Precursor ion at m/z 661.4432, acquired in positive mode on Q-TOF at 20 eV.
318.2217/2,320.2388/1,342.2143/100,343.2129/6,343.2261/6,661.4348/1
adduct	[2M+Na]+
formula	C18H29N3O2
precursor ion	C36H58N6NaO4+
